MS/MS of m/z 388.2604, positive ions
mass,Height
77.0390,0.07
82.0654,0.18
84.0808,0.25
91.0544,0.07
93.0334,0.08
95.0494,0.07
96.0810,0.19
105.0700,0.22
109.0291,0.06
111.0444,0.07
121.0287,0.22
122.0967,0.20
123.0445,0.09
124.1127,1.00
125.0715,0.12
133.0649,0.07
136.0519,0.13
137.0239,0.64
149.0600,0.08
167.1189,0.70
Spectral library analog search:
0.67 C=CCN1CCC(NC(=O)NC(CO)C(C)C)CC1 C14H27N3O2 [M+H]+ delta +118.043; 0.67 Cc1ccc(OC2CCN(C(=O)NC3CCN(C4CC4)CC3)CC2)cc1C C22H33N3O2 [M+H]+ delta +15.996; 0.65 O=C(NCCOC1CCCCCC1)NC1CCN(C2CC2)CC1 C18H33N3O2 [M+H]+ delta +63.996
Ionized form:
[M+H]+
Formula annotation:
C22H33N3O3
Fragment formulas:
167.1189 C9H15N2O+; 124.1127 C8H14N+; 122.0967 C8H12N+; 121.0287 C7H5O2+; 105.0700 C8H9+; 96.0810 C6H10N+; 84.0808 C5H10N+; 82.0654 C5H8N+
Annotated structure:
CCOc1ccccc1OC1CCN(C(=O)NC2CCN(C3CC3)CC2)CC1
Instrument:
Bruker timsTOF Pro 2
Energy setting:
60 eV
Collision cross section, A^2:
199.3
